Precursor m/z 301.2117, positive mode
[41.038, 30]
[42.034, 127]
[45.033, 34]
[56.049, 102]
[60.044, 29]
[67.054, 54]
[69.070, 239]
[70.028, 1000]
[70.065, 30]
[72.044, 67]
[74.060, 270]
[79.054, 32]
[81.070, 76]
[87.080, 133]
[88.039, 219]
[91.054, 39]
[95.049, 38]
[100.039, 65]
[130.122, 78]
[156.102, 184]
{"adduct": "[M+H]+", "candidate_formulas": "C15H28N2O4 (-1.6 ppm), C16H29FN2S (+2.9 ppm), C8H25FN8O3 (+3.5 ppm)", "formula": "C15H28N2O4", "precursor_ion": "C15H29N2O4+", "groups": "alcohol; urea; morpholine", "smiles": "CC(C)C1CN(C(=O)NCCC2(O)CCOCC2)CCO1", "name": "N-[2-(4-hydroxyoxan-4-yl)ethyl]-2-(propan-2-yl)morpholine-4-carboxamide", "instrument": "Orbitrap ID-X", "collision_energy": "NCE 60%"}
